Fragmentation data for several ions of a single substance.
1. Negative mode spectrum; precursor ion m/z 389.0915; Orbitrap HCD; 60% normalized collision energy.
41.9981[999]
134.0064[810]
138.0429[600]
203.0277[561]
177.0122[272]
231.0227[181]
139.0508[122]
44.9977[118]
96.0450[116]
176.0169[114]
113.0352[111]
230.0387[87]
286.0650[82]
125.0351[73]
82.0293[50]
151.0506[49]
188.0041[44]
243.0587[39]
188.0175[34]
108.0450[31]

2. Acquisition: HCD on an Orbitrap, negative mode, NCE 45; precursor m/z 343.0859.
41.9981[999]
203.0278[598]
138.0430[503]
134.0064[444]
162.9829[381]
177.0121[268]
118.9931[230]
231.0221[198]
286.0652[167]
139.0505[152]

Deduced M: 344.0933 from 389.0915 as [M+HCOO]-; 344.0932 from 343.0859 as [M-H]-.
Suggest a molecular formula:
C16H16N4O3S
Annotate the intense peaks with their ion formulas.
from the [M+HCOO]- precursor, 203.0277 C10H7N2OS-, 177.0122 C8H5N2OS-, 138.0429 C6H6N2O2-, 134.0064 C7H4NS-, 41.9981 CNO-
Structure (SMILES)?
CN1C(=O)NC2(CCN(C(=O)c3ccc4ncsc4c3)CC2)C1=O
